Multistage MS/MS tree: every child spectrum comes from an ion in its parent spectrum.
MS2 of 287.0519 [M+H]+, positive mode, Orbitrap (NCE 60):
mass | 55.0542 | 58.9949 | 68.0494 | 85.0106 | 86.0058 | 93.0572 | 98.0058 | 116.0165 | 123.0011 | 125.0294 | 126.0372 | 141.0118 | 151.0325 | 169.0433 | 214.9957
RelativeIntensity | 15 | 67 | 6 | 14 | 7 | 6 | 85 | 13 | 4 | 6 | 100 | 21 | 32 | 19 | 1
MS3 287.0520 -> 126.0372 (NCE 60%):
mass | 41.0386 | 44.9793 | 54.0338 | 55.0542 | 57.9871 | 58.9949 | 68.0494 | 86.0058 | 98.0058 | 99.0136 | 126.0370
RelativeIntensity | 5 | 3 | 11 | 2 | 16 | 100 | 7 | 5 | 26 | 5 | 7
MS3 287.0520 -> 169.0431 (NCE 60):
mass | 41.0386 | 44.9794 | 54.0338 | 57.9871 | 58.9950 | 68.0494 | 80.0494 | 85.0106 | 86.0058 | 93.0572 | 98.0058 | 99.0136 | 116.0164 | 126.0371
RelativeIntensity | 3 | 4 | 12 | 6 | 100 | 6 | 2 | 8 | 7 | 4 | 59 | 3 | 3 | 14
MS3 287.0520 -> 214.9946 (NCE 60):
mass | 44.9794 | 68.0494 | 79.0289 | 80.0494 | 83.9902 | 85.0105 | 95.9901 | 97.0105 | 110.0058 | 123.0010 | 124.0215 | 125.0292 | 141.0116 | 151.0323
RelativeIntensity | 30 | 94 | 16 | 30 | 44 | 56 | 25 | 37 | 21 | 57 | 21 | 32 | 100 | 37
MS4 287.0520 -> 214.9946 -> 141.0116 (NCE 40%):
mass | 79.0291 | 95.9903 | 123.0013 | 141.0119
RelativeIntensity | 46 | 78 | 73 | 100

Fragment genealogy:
C11H15N2O3S2+ -(C5H7NO3S)-> C6H8NS+
C11H15N2O3S2+ -(C4H6O2S)-> C7H9N2OS+
C11H15N2O3S2+ -(C4H8O)-> C7H7N2O2S2+ -(C2H2OS)-> C5H5N2OS+
- Write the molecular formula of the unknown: C11H14N2O3S2
- Identify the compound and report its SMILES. O=C(NS(=O)(=O)C1CCC1)c1cnc(C2CC2)s1
